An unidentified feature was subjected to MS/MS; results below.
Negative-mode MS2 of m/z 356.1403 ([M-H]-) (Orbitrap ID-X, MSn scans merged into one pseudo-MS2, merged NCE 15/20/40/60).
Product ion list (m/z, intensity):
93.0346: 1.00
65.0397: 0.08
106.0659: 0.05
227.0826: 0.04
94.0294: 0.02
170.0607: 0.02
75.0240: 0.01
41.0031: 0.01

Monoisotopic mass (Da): 357.1477
Parent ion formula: C22H18N3O2-
Candidate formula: C22H19N3O2
What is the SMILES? CN(Cc1cc2ccccc2[nH]1)C(=O)c1cnccc1Oc1ccccc1
